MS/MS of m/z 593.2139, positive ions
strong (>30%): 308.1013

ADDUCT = [2M+Na]+
FORMULA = C15H15N3O3
INSTRUMENT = Bruker timsTOF Pro 2
COLLISION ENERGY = 20 eV
CCS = 251.9
